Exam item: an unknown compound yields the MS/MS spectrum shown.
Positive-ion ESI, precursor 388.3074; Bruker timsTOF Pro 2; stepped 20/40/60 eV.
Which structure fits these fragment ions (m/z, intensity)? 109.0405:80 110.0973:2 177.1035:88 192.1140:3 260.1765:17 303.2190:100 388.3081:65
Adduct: [M+H]+
Neutral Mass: 387.2998
Precursor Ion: C22H38N5O+
Fragments: 303.2190 C17H27N4O+; 260.1765 C15H22N3O+; 192.1140 C10H14N3O+; 177.1035 C10H13N2O+; 109.0405 C5H5N2O+
Neutral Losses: C5H11N (piperidine) to 303.2190
Formula: C22H37N5O
Rdbe: 7
Groups: amide, tertiary amine, piperidine, pyrazole
Smiles: Cc1c(C(=O)NCC2(N3CCCCC3)CCN(C)CC2)cnn1C1CCCC1
